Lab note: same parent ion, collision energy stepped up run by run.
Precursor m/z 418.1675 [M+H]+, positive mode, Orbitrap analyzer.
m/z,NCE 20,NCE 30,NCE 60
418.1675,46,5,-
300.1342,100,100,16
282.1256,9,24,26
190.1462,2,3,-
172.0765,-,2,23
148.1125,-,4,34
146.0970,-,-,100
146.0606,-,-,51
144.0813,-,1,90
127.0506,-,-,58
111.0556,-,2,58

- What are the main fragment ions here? 148.1125 C10H14N+, 146.0970 C10H12N+, 144.0813 C10H10N+
- What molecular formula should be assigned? C23H20FN5O2
- What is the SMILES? Cc1nc(-c2noc(-c3ccc(F)cc3)n2)cn1CC(=O)Nc1ccc2c(c1)CCC2
